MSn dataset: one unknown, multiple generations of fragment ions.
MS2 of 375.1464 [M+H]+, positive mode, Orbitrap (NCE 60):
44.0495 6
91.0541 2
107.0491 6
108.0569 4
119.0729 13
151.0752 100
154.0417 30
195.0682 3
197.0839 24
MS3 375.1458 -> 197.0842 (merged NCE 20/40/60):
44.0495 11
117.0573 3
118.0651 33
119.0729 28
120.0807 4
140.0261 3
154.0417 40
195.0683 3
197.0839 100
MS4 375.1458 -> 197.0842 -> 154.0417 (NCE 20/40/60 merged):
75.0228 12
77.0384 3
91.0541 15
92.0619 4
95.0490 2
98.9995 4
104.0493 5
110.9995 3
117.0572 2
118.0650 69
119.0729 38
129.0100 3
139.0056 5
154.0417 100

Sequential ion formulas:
C20H24ClN2O3+ -(C10H10O3)-> C10H14ClN2+ -(C2H5N)-> C8H9ClN+
1. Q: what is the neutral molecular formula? C20H23ClN2O3
2. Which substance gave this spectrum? 1-[4-(4-chlorophenyl)piperazin-1-yl]-2-(3,4-dimethoxyphenyl)ethanone
3. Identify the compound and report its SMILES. C1CN(C(=O)Cc2ccc(OC)c(OC)c2)CCN1c1ccc(Cl)cc1
